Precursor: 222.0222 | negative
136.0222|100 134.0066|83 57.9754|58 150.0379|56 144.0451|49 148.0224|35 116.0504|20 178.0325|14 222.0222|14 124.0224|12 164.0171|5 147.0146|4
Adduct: [M-H]-
Neutral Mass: 223.0303
Formula: C10H9NO3S
Smiles: N1(CC(=O)O)C(=O)CSc2ccccc21
Instrument: Orbitrap ID-X, MSn scans merged into one pseudo-MS2
Collision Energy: stepped or merged NCE 20/30/40/60
